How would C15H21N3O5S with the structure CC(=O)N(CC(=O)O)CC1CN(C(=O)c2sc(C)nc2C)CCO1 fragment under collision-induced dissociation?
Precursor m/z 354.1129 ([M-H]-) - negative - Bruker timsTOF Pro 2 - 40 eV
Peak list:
M/Z & int & label \\
70.9970 & 28 &  \\
72.0462 & 29 & C3H6NO- \\
74.0254 & 6 & C2H4NO2- \\
86.0250 & 12 & C3H4NO2- \\
86.0617 & 3 & C4H8NO- \\
112.0226 & 100 & C5H6NS- \\
128.0711 & 2 & C6H10NO2- \\
156.0123 & 8 &  \\
173.0924 & 2 & C7H13N2O3- \\
197.0925 & 3 & C9H13N2O3- \\
199.0542 & 13 & C8H11N2O2S- \\
213.0334 & 7 &  \\
312.1031 & 46 & C13H18N3O4S- \\
